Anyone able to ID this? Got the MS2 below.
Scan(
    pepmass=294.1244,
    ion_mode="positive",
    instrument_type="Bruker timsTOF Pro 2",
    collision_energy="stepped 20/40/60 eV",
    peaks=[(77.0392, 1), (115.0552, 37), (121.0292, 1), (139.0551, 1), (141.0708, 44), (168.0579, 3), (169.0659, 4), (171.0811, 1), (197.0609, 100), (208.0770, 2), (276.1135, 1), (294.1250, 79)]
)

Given [M+H]+, one obtains M = 294.1244 - 1.0073 = 293.1171 Da.
Of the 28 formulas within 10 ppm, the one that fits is C17H15N3O2 (+2.4 ppm, RDBE 12).
Assigned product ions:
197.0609 C13H9O2+, loss of C4H7N3
169.0659 C12H9O+, loss of C5H7N3O
141.0708 C11H9+, loss of C6H7N3O2
Assigned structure Cn1cc(NC(=O)c2ccc(Oc3ccccc3)cc2)cn1; molecular formula C17H15N3O2.
